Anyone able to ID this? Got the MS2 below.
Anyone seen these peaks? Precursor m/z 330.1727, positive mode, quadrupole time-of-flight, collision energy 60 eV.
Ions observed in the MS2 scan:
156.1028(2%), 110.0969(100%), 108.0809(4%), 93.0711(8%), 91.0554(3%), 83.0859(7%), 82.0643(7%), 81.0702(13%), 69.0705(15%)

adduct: [M+H]+
formula: C16H27NO4S
groups: carboxylic acid; sulfonamide; pyrrolidine
smiles: CC1(CS(=O)(=O)N2CCC3(C(=O)O)CCCC23)CCCCC1
name: rac-(3aR,6aS)-1-[(1-methylcyclohexyl)methanesulfonyl]-octahydrocyclopenta[b]pyrrole-3a-carboxylic acid
